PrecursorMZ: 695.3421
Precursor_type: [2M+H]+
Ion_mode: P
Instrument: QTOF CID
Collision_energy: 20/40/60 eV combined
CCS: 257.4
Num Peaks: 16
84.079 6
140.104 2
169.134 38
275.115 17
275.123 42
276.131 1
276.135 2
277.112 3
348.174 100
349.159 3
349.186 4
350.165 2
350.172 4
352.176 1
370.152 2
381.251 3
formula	C18H25N3O2S
precursor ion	C36H51N6O4S2+
fragments	348.174 C18H26N3O2S+; 169.134 C9H17N2O+; 84.079 C5H10N+
groups	amide, secondary amine, thioether, benzene ring
smiles	CCNC(=O)C1(NCC(=O)N2CCSc3ccccc32)CCCC1
name	1-{[2-(3,4-dihydro-2H-1,4-benzothiazin-4-yl)-2-oxoethyl]amino}-N-ethylcyclopentane-1-carboxamide
